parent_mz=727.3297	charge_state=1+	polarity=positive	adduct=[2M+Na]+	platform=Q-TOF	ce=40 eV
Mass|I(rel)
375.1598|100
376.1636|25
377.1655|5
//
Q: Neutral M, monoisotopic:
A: 352.1699
Q: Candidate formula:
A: C20H21FN4O
Q: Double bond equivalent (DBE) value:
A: 12
